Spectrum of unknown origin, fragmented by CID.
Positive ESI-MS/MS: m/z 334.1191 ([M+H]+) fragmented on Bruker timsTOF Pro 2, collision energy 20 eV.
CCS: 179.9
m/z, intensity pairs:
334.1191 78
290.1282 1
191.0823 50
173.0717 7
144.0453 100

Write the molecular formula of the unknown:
C19H15N3O3
Compound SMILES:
Cc1cccn2c(=O)cc(COC(=O)c3cc4ccccc4[nH]3)nc12
